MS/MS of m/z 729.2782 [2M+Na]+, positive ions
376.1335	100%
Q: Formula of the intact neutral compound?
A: C18H21F2NO4
Q: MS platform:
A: Bruker timsTOF Pro 2
Q: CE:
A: stepped 20/40/60 eV
Q: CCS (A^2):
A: 266.0
